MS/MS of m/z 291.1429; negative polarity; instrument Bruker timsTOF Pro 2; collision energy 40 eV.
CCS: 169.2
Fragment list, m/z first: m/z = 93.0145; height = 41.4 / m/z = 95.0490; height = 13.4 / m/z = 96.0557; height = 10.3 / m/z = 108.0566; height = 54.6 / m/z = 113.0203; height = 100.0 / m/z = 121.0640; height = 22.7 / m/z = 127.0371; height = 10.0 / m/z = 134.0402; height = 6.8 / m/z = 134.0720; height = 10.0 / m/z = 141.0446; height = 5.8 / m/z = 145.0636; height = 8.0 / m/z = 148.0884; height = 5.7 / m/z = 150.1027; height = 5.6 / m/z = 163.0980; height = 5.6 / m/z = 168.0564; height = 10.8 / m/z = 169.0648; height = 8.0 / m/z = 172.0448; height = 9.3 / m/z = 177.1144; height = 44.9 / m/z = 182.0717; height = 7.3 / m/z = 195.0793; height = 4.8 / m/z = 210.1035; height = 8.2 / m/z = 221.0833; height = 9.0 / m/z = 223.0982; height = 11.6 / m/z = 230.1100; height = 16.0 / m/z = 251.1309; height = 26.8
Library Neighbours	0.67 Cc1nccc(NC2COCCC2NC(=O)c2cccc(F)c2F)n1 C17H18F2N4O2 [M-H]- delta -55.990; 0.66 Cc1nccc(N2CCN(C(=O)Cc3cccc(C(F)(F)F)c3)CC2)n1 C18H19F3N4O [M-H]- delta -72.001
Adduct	[M-H]-
Neutral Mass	292.1500
Formula	C15H18F2N4
Fragments	251.1309 C15H15N4-, 230.1100 C13H13FN3-, 177.1144 C9H13N4-, 121.0640 C6H7N3-, 113.0203 C6H3F2-, 108.0566 C5H6N3-, 95.0490 C4H5N3-, 93.0145 C6H2F-
Groups	tertiary amine, benzene ring, piperidine, aryl fluoride
Smiles	Cc1nc(C2CCCCN2Cc2cccc(F)c2F)n[nH]1
